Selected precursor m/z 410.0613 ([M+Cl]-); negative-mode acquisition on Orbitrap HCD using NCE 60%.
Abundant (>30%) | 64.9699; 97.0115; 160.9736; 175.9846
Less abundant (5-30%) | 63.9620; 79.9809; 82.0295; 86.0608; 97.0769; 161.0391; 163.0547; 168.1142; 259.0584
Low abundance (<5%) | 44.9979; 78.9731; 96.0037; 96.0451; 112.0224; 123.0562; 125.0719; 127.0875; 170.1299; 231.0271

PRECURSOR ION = C14H21ClN3O5S2-
FRAGMENTS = 175.9846 C5H6NO2S2-; 97.0115 C5H5S-; 64.9699 HO2S-
FORMULA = C14H21N3O5S2
RDBE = 6
GROUPS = carboxylic acid; amide; tertiary amine; sulfonamide; piperazine; thiophene
SMILES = CCNC(=O)CN1CCN(S(=O)(=O)c2cc(C(=O)O)sc2C)CC1
